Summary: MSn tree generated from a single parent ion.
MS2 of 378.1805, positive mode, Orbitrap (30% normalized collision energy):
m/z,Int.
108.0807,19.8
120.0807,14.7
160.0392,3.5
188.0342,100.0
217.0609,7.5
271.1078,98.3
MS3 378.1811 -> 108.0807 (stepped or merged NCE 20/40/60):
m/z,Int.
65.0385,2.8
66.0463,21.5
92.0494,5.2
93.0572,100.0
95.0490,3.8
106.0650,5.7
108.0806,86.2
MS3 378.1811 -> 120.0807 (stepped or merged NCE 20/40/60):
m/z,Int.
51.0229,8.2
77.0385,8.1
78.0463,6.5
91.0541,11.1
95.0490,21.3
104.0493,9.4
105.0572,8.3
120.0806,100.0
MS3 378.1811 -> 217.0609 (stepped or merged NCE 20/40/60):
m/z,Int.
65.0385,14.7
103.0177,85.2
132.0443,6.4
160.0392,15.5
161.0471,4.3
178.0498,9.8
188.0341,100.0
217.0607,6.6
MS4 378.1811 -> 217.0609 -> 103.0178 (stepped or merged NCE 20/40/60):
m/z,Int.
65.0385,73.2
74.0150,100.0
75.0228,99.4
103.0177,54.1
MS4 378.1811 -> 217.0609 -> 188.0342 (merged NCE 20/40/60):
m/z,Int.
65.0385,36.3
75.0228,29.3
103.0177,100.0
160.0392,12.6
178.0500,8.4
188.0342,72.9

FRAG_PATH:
C22H24N3O3+ -(C15H14N2O3)-> C7H10N+
C22H24N3O3+ -(C14H14N2O3)-> C8H10N+
C22H24N3O3+ -(C11H15N)-> C11H9N2O3+ -(C4H6N2O2)-> C7H3O+
C22H24N3O3+ -(C11H15N)-> C11H9N2O3+ -(CH3N)-> C10H6NO3+
Which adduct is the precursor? [M+H]+
Deduce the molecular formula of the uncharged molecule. C22H23N3O3
Give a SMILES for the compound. CN1C(=O)c2ccc(C(=O)N3CCC(N(C)c4ccccc4)CC3)cc2C1=O
